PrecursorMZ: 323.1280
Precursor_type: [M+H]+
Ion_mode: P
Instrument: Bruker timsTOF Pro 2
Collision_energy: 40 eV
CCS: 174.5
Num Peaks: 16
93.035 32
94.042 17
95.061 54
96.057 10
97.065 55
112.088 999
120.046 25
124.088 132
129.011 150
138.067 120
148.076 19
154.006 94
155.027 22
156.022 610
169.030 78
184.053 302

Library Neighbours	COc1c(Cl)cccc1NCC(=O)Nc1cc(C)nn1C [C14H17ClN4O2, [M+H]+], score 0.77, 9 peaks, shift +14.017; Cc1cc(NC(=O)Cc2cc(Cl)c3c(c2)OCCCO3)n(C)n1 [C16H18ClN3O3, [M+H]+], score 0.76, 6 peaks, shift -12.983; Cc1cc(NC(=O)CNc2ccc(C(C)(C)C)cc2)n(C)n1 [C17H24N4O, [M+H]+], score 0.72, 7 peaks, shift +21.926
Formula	C15H19ClN4O2
Fragments	184.053 C9H11ClNO+, 156.022 C7H7ClNO+, 112.088 C5H10N3+
Groups	amide; aniline nitrogen; benzene ring; pyrazole; aryl chloride
Smiles	CCOc1c(Cl)cccc1NCC(=O)Nc1cc(C)nn1C
